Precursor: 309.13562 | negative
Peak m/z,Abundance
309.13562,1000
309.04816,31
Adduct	[M-H]-
Candidate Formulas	C17H18N4O2 (-0.3 ppm), C9H19F5N4O2 (+0.3 ppm), C11H24Cl2N6 (-3.4 ppm), C12H18F4N4O (+3.9 ppm); 18 CHNOPSFCl formulas within 5 ppm
Formula	C17H18N4O2
Rdbe	11
Instrument	Orbitrap ID-X
Collision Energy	NCE 20
